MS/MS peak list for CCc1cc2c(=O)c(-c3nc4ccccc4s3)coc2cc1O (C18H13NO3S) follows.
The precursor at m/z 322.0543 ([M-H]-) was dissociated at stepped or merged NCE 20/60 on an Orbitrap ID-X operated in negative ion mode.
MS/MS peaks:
```text
> (322.0543 : 1.00)
> (307.0306 : 0.15)
> (306.0227 : 0.18)
> (279.0356 : 0.03)
> (278.0277 : 0.05)
> (174.0015 : 0.19)
> (173.0241 : 0.07)
> (163.0398 : 0.02)
> (119.0500 : 0.04)
```
